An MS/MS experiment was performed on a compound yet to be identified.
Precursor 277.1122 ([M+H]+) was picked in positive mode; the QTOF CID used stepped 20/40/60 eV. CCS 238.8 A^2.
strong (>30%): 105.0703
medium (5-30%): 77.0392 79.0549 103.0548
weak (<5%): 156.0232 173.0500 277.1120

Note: [M+H]+ assumed; M = 277.1122 - 1.0073 = 276.1049 Da.
formula_candidates=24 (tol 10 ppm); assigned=C13H16N4OS; error=+1.6 ppm; rdbe=8
Main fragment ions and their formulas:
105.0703 C8H9+, loss of C5H8N4OS
103.0548 C8H7+, loss of C5H10N4OS
79.0549 C6H7+, loss of C7H10N4OS
77.0392 C6H5+, loss of C7H12N4OS; phenyl
Candidate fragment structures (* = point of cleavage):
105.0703 *Cc1ccccc1C
103.0548 *Cc1ccccc1C
79.0549 *c1ccccc1*
77.0392 *c1ccccc1*
Record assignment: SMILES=Cc1ccccc1CSc1nnc(C)n1CC(N)=O; formula=C13H16N4OS
